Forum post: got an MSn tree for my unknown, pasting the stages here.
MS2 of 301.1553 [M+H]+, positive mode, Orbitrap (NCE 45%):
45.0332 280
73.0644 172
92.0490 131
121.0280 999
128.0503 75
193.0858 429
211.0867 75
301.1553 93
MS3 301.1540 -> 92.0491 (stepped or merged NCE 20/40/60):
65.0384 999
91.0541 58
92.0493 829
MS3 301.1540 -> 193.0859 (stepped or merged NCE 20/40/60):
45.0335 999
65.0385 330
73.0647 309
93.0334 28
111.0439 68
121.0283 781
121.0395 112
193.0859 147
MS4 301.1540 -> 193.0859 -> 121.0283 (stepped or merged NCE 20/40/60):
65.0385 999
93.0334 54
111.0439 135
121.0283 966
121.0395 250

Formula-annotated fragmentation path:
C17H21N2O3+ -(C11H15NO3)-> C6H6N+
C17H21N2O3+ -(C6H8N2)-> C11H13O3+ -(C4H8O)-> C7H5O2+
FORMULA	C17H20N2O3
SMILES	N(Cc1cccnc1)C(=O)c1ccc(OCCOCC)cc1
